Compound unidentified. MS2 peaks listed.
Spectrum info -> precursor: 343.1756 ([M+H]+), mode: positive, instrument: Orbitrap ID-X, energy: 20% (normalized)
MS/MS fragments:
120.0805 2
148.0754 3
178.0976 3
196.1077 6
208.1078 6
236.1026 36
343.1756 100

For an [M+H]+ ion, the uncharged species has mass 343.1756 - 1.0073 = 342.1683 Da.
Within 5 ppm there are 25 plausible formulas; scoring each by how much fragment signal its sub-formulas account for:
C13H23ClN8O 0.0 ppm, 100%
C12H23N8O2P +0.5 ppm, 100%
C18H22N4O3 -2.5 ppm, 100%
Result: C18H22N4O3 (-2.5 ppm, RDBE 10). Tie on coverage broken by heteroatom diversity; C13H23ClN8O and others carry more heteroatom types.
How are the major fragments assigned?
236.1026 C11H14N3O3+, loss of C7H9N
208.1078 C10H14N3O2+, loss of C8H9NO
196.1077 C9H14N3O2+, loss of C9H9NO
178.0976 C9H12N3O+, loss of C9H11NO2
148.0754 C9H10NO+, loss of C9H13N3O2
Annotated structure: N-METHYL-2-[4-METHYL-2-(MORPHOLIN-4-YL)-6-OXO-1,6-DIHYDROPYRIMIDIN-1-YL]-N-PHENYLACETAMIDE (C18H22N4O3), Cc1cc(=O)n(CC(=O)N(C)c2ccccc2)c(N2CCOCC2)n1
Which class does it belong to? Benzene and substituted derivatives / Anilides
